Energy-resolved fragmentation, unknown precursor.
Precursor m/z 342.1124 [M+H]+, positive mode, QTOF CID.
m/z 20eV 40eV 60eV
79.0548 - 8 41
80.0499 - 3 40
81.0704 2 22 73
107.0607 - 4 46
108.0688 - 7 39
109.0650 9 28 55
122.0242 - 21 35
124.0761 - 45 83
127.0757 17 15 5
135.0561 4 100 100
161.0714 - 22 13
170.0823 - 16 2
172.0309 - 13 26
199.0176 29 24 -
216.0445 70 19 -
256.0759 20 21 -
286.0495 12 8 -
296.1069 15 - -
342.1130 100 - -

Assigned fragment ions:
296.1069 C13H18N3O3S+; 286.0495 C10H12N3O5S+; 256.0759 C10H14N3O3S+; 216.0445 C7H10N3O3S+; 199.0176 C7H7N2O3S+; 170.0823 C8H12NO3+; 161.0714 C9H9N2O+; 127.0757 C7H11O2+
Give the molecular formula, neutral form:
C14H19N3O5S
Predicted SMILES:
CNS(=O)(=O)c1ccc(C(=O)NC2(C)CC(C)(C)OC2=O)cn1
